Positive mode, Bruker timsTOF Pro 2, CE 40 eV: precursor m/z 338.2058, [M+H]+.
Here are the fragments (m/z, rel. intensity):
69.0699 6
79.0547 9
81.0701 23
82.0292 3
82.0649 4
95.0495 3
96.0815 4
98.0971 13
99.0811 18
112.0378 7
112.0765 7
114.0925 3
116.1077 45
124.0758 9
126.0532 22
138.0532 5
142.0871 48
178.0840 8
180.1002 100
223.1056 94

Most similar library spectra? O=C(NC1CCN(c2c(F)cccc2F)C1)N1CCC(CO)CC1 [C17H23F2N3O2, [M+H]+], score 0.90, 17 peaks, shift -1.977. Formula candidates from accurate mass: C15H26F3N3O2 (+2.4 ppm), C15H32ClN3OS (+9.1 ppm), C13H25F6N3 (+9.7 ppm); 26 CHNOPSFCl formulas within 10 ppm. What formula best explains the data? C15H26F3N3O2. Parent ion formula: C15H27F3N3O2+. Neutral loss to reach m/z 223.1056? C6H13NO. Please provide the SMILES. O=C(NCC1CCN(CC(F)(F)F)CC1)N1CCC(CO)CC1.
